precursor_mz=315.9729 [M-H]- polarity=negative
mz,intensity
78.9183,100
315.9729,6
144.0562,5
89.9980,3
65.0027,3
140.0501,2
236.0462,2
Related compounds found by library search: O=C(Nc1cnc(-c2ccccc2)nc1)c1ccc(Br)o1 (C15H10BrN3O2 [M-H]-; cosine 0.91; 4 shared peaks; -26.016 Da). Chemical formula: C13H8BrN3O2. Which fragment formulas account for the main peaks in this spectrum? 144.0562 C8H6N3-; 89.9980 C5NO-; 78.9183 Br-. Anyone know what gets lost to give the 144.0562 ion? C5HBrO2. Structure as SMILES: N#Cc1ccc(C=NNC(=O)c2ccc(Br)o2)cc1. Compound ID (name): 5-bromo-N'-(4-cyanobenzylidene)-2-furohydrazide. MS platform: Orbitrap ID-X. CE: 30% (normalized).
